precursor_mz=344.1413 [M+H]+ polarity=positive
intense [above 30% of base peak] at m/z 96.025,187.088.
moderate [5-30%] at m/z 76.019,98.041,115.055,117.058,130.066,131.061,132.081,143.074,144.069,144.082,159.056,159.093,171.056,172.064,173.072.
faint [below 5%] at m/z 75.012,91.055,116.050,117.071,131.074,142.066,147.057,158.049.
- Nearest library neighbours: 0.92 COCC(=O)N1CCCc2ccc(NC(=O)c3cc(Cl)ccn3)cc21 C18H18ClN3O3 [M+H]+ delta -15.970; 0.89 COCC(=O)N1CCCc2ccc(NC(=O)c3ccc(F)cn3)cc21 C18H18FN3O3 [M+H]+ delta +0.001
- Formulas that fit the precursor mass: C13H21F4N3OS (-0.4 ppm), C18H18FN3O3 (+2.3 ppm), C18H21N3O2S (-4.2 ppm); 59 CHNOPSFCl formulas within 10 ppm
- Suggest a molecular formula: C18H18FN3O3
- Formula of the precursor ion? C18H19FN3O3+
- Major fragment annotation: 143.074 C10H9N+; 98.041 C5H5FN+; 96.025 C5H3FN+
- Proposed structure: COCC(=O)N1CCCc2ccc(NC(=O)c3ncccc3F)cc21
- Library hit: 3-fluoro-N-[1-(2-methoxyacetyl)-1,2,3,4-tetrahydroquinolin-7-yl]pyridine-2-carboxamide
- Instrument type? Bruker timsTOF Pro 2
- CE: 60 eV
- Collision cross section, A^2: 179.2
